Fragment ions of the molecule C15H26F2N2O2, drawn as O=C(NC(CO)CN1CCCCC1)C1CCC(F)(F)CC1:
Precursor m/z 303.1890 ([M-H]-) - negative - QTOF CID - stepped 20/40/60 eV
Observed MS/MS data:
98.025/23 <C4H4NO2->
148.077/23 <C9H10NO->
183.114/35 <C9H15N2O2->
196.078/47 <C10H11FNO2->
261.161/160
263.177/187 <C15H23N2O2->
283.183/999 <C15H24FN2O2->
303.189/700 <C15H25F2N2O2->
CCS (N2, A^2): 174.8
